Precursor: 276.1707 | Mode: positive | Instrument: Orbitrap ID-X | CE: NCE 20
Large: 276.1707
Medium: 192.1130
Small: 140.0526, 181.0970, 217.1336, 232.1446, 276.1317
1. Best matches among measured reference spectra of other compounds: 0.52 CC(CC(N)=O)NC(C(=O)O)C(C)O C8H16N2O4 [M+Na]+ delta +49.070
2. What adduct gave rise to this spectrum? [M+H]+
3. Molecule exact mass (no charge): 275.1634
4. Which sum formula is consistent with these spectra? C15H21N3O2
5. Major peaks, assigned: 217.1336 C13H17N2O+, 192.1130 C10H14N3O+
6. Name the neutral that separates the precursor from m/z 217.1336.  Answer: C2H5NO
7. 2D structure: CN(C(=O)CC1CC1)c1ccc(N2CCOCC2)nc1
